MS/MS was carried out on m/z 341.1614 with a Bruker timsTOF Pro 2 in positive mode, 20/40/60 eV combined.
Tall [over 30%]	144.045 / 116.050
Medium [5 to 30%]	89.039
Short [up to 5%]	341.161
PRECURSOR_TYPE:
[M+H]+
Elemental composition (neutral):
C18H20N4O3
Resolved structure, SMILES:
Cc1noc(C(NC(=O)c2ccc(C#N)cc2C)C2CCOCC2)n1
